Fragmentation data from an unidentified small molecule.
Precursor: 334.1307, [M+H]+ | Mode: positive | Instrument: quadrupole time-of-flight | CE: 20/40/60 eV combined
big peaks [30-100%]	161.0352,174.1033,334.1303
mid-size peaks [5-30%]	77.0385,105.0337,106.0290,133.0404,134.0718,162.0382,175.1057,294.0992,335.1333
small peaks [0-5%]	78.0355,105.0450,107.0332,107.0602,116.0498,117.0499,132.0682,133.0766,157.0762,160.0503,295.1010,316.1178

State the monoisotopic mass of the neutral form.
333.1226
Formula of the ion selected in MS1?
C18H16N5O2+
Give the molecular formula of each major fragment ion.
174.1033 C10H12N3+, 161.0352 C8H5N2O2+, 134.0718 C7H8N3+, 105.0337 C7H5O+, 77.0385 C6H5+
Informative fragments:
77.0385 = phenyl
Suggest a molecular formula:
C18H15N5O2
Which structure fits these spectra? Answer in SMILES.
Cc1ccn(-c2cccc(NC(=O)c3cc(-c4ccco4)[nH]n3)c2)n1
